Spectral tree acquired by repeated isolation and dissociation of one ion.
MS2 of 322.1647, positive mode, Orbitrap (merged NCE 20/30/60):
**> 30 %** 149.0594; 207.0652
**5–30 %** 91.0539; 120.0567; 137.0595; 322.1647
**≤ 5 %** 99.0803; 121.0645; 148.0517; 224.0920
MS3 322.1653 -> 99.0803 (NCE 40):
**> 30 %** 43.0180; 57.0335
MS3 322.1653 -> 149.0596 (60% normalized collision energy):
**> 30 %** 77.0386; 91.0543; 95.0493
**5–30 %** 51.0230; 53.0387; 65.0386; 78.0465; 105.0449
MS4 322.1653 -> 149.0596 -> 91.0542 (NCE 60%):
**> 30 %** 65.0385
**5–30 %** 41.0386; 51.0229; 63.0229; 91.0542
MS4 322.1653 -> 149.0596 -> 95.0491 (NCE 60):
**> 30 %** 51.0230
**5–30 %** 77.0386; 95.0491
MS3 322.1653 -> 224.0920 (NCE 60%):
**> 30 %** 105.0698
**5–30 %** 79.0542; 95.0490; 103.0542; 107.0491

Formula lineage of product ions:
C17H24NO5+ -(C11H13NO4)-> C6H11O+
C17H24NO5+ -(C8H15NO3)-> C9H9O2+ -(C2H2O2)-> C7H7+
C17H24NO5+ -(C8H15NO3)-> C9H9O2+ -(C3H2O)-> C6H7O+
C17H24NO5+ -(C6H10O)-> C11H14NO4+
Q: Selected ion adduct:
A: [M+H]+
Q: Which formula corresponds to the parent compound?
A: C17H23NO5
Q: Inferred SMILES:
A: Cc1cc(C(=O)NC(C)C2CCCO2)cc(C)c1OCC(=O)O
